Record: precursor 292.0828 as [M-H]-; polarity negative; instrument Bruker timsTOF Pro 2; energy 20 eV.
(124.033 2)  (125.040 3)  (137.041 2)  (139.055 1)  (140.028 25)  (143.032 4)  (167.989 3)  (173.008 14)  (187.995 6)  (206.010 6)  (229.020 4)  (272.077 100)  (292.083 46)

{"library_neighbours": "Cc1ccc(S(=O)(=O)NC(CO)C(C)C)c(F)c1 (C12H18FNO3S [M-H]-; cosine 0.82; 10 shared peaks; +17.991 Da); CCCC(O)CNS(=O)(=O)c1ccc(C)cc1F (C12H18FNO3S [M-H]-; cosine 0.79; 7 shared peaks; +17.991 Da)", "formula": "C12H17F2NO3S", "fragments": "272.077 C12H15FNO3S-; 206.010 C7H6F2NO2S-; 173.008 C7H6FO2S-", "neutral_losses": "FH (hydrogen fluoride) to 272.077", "smiles": "Cc1cc(F)c(S(=O)(=O)NC(CO)C(C)C)cc1F"}
